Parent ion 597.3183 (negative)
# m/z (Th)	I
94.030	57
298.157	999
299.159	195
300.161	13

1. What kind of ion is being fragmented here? [2M-H]-
2. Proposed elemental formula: C17H21N3O2
3. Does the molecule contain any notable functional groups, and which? amide, aniline nitrogen, benzene ring, pyridine
4. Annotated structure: c1ccccc1NC(CNC(=O)c1ccc(O)nc1)C(C)C
5. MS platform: Bruker timsTOF Pro 2
6. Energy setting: stepped 20/40/60 eV
7. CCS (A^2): 249.1
